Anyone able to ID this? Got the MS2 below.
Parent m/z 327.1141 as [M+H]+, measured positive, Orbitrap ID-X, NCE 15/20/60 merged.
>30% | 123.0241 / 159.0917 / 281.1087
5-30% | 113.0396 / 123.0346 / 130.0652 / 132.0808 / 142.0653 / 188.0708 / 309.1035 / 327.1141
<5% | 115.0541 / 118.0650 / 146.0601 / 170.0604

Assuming [M+H]+, subtracting the adduct gives 327.1141 - 1.0073 = 326.1068 Da for the neutral.
Mass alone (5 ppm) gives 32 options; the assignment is C18H15FN2O3, error +0.5 ppm, RDBE 12.
Which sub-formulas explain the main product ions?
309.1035 C18H14FN2O2+, loss of water (H2O)
281.1087 C17H14FN2O+, loss of formic acid (or H2O + CO) (CH2O2)
188.0708 C11H10NO2+, loss of C7H6FNO
159.0917 C10H11N2+, loss of C8H5FO3; tryptophan immonium
132.0808 C9H10N+, loss of C9H6FNO3
130.0652 C9H8N+, loss of C9H8FNO3; indolylmethyl (quinolinium)
123.0241 C7H4FO+, loss of C11H12N2O2
Substructure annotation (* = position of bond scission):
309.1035 *C(=O)C(Cc1c[nH]c2ccccc12)NC(=O)c1ccc(F)cc1
281.1087 *C(Cc1c[nH]c2ccccc12)NC(=O)c1ccc(F)cc1
188.0708 *C(Cc1c[nH]c2ccccc12)C(=O)O
159.0917 *NC(*)Cc1c[nH]c2ccccc12
The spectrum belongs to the C18H15FN2O3 compound O=C(NC(Cc1c[nH]c2ccccc12)C(=O)O)c1ccc(F)cc1.
